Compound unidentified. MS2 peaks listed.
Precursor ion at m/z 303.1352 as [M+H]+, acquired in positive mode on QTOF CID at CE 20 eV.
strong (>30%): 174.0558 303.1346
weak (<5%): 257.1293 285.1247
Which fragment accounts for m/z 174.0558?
C10H8NO2+
Which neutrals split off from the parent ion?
CH2O2 (formic acid (or H2O + CO)) to 257.1293
Composition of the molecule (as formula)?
C16H18N2O4
Canonical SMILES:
CC1(C(=O)O)CCN(C(=O)c2ccc3c(c2)CCC(=O)N3)C1
